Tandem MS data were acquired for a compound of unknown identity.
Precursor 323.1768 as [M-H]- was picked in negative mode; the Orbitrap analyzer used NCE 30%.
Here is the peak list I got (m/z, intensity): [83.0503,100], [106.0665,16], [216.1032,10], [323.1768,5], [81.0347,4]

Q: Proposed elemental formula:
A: C20H24N2O2
Q: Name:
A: N,N'-bis(3-methylphenyl)hexanediamide
Q: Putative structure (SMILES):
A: Cc1cccc(NC(=O)CCCCC(=O)Nc2cccc(C)c2)c1
